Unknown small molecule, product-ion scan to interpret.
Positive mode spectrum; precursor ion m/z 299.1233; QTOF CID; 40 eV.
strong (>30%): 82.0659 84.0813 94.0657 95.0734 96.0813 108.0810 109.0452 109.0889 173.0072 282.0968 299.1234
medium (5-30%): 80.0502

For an [M+H]+ ion, the uncharged species has mass 299.1233 - 1.0073 = 298.1160 Da.
Of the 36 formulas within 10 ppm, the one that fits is C14H19FN2O2S (+3.0 ppm, RDBE 6).
Which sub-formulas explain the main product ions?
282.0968 C14H17FNO2S+, loss of ammonia (H3N)
173.0072 C7H6FO2S+, loss of C7H14N2
109.0452 C7H6F+, loss of C7H14N2O2S; fluorobenzyl
96.0813 C6H10N+, loss of C8H10FNO2S
95.0734 C6H9N+, loss of C8H11FNO2S
Hence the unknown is Cc1ccc(F)c(S(=O)(=O)N2CCCC3CNCC32)c1, corresponding to C14H19FN2O2S.
The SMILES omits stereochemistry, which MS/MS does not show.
